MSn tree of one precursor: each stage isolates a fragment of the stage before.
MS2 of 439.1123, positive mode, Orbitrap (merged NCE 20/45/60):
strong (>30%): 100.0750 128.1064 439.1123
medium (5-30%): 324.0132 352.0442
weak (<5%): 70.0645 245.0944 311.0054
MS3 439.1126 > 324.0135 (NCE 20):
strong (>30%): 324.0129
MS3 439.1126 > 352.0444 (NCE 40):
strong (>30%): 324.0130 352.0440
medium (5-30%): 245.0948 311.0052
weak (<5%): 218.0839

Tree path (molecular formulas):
C22H24BrN4O+ -(C6H13NO)-> C16H11BrN3+
C22H24BrN4O+ -(C4H9NO)-> C18H15BrN3+
How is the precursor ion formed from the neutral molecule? [M+H]+. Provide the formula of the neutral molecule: C22H23BrN4O. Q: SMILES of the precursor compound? Brc1ccc(-c2cn3c4ccccc4nc3n2CCCN2CCOCC2)cc1.
